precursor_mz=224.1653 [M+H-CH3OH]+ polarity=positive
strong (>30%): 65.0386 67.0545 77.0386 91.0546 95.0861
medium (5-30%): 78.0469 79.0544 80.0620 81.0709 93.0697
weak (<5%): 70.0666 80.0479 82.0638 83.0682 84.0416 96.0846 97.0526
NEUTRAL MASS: 255.1834
FORMULA: C14H25NO3
PRECURSOR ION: C13H22NO2+
FRAGMENTS: 91.0546 C7H7+, 77.0386 C6H5+, 67.0545 C5H7+
NAME: N-{[1-(hydroxymethyl)cyclopentyl]methyl}-2-(1-methoxycyclobutyl)acetamide
SMILES: COC1(CC(=O)NCC2(CO)CCCC2)CCC1
INSTRUMENT: Bruker timsTOF Pro 2
COLLISION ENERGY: 60 eV
CCS: 153.4
